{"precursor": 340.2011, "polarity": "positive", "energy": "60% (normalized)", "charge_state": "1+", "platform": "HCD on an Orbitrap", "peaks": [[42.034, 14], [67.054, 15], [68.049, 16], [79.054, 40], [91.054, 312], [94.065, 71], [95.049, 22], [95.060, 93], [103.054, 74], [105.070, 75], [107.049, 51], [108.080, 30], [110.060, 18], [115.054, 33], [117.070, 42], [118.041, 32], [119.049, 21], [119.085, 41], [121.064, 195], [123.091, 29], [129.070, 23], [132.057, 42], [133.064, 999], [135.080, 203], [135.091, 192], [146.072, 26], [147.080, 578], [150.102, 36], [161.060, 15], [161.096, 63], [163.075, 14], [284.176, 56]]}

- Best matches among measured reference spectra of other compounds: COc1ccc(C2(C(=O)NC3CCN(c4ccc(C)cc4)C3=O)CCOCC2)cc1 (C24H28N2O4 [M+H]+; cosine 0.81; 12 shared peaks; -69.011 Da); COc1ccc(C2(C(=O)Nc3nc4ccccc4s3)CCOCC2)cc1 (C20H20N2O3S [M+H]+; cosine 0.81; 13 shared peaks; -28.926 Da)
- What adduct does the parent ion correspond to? [M+H]+
- Formula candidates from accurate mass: C15H26ClN7 (0.0 ppm), C20H25N3O2 (-2.5 ppm), C14H30ClN3O4 (+3.9 ppm), C13H25N9S (-4.5 ppm); 14 CHNOPSFCl formulas within 5 ppm
- Provide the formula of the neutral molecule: C20H25N3O2
- Putative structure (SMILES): COc1ccc(C2(C(=O)N3CCC(c4cnn(C)c4)C3)CCC2)cc1
